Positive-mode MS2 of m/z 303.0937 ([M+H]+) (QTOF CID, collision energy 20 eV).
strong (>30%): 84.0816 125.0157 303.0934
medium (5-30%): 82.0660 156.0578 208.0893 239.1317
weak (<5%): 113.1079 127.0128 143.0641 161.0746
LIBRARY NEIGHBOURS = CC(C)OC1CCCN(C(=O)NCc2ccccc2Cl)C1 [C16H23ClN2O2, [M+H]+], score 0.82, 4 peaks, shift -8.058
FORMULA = C13H19ClN2O2S
FRAGMENTS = 161.0746 C6H13N2OS+, 143.0641 C6H11N2S+, 125.0157 C7H6Cl+, 84.0816 C5H10N+, 82.0660 C5H8N+
SMILES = CN(C1CCNCC1)S(=O)(=O)Cc1ccccc1Cl
